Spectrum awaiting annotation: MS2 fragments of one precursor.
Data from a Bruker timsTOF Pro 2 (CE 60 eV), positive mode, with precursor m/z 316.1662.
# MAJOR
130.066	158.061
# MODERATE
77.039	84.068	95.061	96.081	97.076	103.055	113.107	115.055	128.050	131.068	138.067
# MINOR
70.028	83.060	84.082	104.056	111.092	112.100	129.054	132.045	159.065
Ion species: [M+H]+
Note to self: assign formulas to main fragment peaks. 158.061 C10H8NO+; 130.066 C9H8N+; 128.050 C9H6N+; 113.107 C6H13N2+; 96.081 C6H10N+; 95.061 C5H7N2+; 84.068 C4H8N2+; 77.039 C6H5+
Write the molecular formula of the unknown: C17H21N3O3
What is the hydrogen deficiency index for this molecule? 9
SMILES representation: NC(=O)CC1(O)CCCN(Cc2cc3ccccc3[nH]c2=O)C1
